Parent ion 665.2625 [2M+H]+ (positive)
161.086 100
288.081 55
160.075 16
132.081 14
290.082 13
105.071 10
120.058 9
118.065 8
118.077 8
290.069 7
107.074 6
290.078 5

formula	C18H21ClN2O2
groups	amide; tertiary amine; benzene ring; aryl chloride
smiles	CN(C)Cc1ccc(CNC(=O)COc2ccccc2Cl)cc1
instrument	Bruker timsTOF Pro 2
collision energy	60 eV
ccs	253.3
